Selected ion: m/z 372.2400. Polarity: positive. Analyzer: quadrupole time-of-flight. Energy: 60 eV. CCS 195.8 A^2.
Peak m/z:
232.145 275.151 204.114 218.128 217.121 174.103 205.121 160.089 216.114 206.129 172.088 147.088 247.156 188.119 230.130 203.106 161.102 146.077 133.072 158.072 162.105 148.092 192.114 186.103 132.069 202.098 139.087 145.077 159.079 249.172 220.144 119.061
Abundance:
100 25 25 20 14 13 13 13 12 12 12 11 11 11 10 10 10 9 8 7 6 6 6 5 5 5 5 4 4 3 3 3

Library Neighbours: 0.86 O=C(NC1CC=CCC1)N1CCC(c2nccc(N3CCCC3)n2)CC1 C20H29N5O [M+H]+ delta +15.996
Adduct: [M+H]+
Formula: C20H29N5O2
Fragments: 275.151 C14H19N4O2+, 232.145 C13H18N3O+, 218.128 C12H16N3O+, 216.114 C12H14N3O+, 206.129 C11H16N3O+, 204.114 C11H14N3O+, 174.103 C10H12N3+, 160.089 C9H10N3+
Smiles: O=C(NC1CC=CCC1)N1CCC(c2nccc(N3CCOCC3)n2)CC1
